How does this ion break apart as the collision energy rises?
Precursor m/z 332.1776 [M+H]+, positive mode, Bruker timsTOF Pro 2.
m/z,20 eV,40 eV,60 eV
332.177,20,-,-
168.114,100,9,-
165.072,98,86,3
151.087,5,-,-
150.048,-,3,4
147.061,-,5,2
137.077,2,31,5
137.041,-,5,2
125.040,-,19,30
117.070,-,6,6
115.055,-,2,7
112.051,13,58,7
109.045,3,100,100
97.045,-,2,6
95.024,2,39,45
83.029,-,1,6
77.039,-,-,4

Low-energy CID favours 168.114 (C8H14N3O+), whereas high-energy CID favours 109.045 (C7H6F+).
formula: C18H22FN3O2
smiles: c1cc(F)cc2c1OCCCC2NC(=O)c1cnn(C(C)(C)C)c1
